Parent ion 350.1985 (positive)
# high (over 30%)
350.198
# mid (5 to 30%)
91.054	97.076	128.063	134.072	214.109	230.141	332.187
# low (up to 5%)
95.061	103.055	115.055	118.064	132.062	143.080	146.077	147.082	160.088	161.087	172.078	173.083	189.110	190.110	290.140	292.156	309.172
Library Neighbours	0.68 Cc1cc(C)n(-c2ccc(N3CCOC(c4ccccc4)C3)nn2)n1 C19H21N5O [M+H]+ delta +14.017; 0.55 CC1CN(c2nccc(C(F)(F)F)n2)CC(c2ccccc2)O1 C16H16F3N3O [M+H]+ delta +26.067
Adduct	[M+H]+
Neutral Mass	349.1903
Formula	C20H23N5O
Fragments	332.187 C20H22N5+; 230.141 C12H16N5+; 214.109 C11H12N5+; 134.072 C7H8N3+; 91.054 C7H7+
Smiles	Cc1cc(C)n(-c2ccc(N3CC(C)OC(c4ccccc4)C3)nn2)n1
Instrument	Bruker timsTOF Pro 2
Collision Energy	20/40/60 eV combined
Ccs	193.1
